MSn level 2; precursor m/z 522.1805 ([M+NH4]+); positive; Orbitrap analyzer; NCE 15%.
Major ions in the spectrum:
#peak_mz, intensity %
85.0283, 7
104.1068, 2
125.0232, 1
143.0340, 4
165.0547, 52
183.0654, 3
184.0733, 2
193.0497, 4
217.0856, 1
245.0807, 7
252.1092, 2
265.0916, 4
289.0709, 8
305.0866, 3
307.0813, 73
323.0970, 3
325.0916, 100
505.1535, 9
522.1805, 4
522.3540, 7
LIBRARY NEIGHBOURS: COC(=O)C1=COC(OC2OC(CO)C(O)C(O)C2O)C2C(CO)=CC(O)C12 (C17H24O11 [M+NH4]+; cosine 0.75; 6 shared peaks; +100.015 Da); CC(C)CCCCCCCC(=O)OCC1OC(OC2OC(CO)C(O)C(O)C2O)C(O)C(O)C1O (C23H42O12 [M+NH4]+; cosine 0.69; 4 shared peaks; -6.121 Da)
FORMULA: C21H28O14
FRAGMENTS: 505.1535 C21H29O14+, 325.0916 C15H17O8+, 307.0813 C15H15O7+, 289.0709 C15H13O6+
GROUPS: carboxylic acid; alcohol; benzene ring
SMILES: Cc1c2cc(c(C(=O)O)c1C)OC1OC(C(O)C(O)C1O)C(O)C(O)C1OC(O2)C(O)C(O)C1O
